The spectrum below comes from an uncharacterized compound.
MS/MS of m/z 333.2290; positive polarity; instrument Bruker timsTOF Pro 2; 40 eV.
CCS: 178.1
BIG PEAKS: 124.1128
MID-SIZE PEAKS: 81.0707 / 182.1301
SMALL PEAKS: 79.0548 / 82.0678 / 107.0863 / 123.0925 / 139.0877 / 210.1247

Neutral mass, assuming [M+H]+: 333.2290 - 1.0073 = 332.2217 Da.
Of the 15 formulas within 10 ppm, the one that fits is C18H28N4O2 (+1.5 ppm, RDBE 7).
Interpreting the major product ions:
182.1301 C9H16N3O+, loss of C9H13NO
124.1128 C8H14N+, loss of C10H15N3O2
81.0707 C6H9+, loss of C12H20N4O2
Pieces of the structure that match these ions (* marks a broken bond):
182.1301 *N1CCOC(C)(c2cnn(C)c2)C1
124.1128 *C1CC2CCCCC2N1
81.0707 *C1CCCCC1*
The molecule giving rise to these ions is Cn1cc(C2(C)CN(C(=O)C3CC4CCCCC4N3)CCO2)cn1 (C18H28N4O2).
